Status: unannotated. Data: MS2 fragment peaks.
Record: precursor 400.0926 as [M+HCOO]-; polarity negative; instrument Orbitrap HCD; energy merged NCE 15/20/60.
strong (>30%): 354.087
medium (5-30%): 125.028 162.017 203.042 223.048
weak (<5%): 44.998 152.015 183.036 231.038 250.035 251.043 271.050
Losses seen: CH2O2 (formic acid from the adduct) to 354.087. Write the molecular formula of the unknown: C16H13F4N3O2. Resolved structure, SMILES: Fc1cc(NC(=O)C2(N)CC2)ccc1Oc1ccc(C(F)(F)F)cn1.
